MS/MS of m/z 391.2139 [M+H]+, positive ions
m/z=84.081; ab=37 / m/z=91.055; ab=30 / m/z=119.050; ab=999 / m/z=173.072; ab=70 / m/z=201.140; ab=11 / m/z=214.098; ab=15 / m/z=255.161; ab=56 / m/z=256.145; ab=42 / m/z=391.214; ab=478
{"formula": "C23H26N4O2", "fragments": "256.145 C15H18N3O+; 255.161 C15H19N4+; 173.072 C10H9N2O+; 119.050 C8H7O+; 84.081 C5H10N+", "diagnostic_ions": "84.081 = tetrahydropyridinium (piperidine type)", "smiles": "C(#N)c1cc(C(=O)N2CCC(NC(=O)c3cccc(C)c3)CC2)cc(N(C)C)c1", "instrument": "Bruker timsTOF Pro 2", "collision_energy": "20 eV", "ccs": "203.9"}
